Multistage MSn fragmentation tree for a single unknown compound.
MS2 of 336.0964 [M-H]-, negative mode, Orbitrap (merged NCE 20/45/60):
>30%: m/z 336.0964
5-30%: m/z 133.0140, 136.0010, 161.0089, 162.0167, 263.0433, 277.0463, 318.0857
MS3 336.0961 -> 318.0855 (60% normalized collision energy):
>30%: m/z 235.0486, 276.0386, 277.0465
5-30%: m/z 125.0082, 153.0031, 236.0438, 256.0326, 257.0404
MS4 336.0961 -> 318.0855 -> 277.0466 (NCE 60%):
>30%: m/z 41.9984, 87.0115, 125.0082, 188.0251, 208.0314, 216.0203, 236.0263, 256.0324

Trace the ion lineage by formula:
C16H13F3N3O2- -(H2O)-> C16H11F3N3O- -(C3H5)-> C13H6F3N3O-
FORMULA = C16H14F3N3O2
SMILES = O=C(c1cc(C(F)(F)F)c[nH]c1=O)N(Cc1ccccn1)C1CC1
